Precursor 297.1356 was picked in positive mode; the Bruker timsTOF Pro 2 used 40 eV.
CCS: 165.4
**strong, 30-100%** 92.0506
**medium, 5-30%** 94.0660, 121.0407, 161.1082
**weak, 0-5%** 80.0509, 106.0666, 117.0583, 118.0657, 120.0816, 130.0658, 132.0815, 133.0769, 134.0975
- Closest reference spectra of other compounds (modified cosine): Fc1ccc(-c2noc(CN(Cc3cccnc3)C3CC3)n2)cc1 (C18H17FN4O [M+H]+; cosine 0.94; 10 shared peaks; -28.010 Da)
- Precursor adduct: [M+H]+
- Formula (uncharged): C16H16N4O2
- Give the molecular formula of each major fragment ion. 161.1082 C10H13N2+, 132.0815 C9H10N+, 121.0407 C6H5N2O+, 117.0583 C8H7N+, 94.0660 C6H8N+, 92.0506 C6H6N+
- Neutral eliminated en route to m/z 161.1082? C6H4N2O2
- Name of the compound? N-{[3-(furan-3-yl)-1,2,4-oxadiazol-5-yl]methyl}-N-[(pyridin-3-yl)methyl]cyclopropanamine
- Structure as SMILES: c1cncc(CN(Cc2nc(-c3ccoc3)no2)C2CC2)c1
